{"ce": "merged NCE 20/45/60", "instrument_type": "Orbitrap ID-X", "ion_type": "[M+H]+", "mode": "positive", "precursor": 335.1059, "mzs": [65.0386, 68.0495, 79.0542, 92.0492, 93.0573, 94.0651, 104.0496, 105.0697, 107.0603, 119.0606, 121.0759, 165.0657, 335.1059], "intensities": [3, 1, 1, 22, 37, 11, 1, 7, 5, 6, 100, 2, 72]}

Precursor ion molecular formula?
C16H19N2O4S+
Label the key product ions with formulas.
121.0759 C7H9N2+; 119.0606 C7H7N2+; 107.0603 C6H7N2+; 105.0697 C8H9+; 94.0651 C6H8N+; 93.0573 C6H7N+; 92.0492 C6H6N+
Which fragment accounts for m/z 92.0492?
C6H6N+
To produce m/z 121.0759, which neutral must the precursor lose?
C9H10O4S
Which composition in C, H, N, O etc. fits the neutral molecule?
C16H18N2O4S
Predicted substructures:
carboxylic acid, sulfonamide, benzene ring, pyridine
SMILES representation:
CCc1ccccc1S(=O)(=O)N(CC(=O)O)Cc1cccnc1
